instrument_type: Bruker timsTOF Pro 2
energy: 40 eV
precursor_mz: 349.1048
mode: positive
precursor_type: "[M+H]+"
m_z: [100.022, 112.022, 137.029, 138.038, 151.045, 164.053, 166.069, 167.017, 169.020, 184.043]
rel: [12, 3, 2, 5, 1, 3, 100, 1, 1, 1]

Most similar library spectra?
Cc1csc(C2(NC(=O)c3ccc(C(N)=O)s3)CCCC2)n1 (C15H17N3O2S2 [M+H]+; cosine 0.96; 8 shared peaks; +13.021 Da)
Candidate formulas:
C9H13F5N6O3 (+1.7 ppm), C12H21ClF3N2O2P (-1.7 ppm), C13H17FN2O8 (+1.8 ppm), C17H20N2O2S2 (+2.6 ppm), C11H23Cl2FN4OS (+6.2 ppm); 107 CHNOPSFCl formulas within 10 ppm
Determine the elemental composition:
C17H20N2O2S2
Top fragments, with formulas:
166.069 C9H12NS+; 138.038 C7H8NS+; 112.022 C5H6NS+; 100.022 C4H6NS+
Suggested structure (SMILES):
Cc1csc(C2(NC(=O)c3ccc(S(C)=O)cc3)CCCC2)n1
